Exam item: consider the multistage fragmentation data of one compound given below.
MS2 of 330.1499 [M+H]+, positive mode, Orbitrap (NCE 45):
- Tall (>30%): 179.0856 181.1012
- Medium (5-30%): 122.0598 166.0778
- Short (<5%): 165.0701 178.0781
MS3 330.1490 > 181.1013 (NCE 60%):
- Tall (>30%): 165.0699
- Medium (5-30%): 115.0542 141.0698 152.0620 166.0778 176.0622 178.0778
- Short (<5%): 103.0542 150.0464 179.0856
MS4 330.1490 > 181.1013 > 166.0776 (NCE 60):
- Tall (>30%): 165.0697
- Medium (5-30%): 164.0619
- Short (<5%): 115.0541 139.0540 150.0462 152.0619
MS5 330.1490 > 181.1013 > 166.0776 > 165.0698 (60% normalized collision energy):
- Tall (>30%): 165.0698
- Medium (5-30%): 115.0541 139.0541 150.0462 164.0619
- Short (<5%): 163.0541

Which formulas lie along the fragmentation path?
C22H20NO2+ -(C8H7NO2)-> C14H13+ -(CH3)-> C13H10+ -(H)-> C13H9+
{"formula": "C22H19NO2", "name": "N-(4-methoxyphenyl)-9-methyl-9H-fluorene-9-carboxamide", "smiles": "COc1ccc(NC(=O)C2(C)c3ccccc3-c3ccccc32)cc1"}
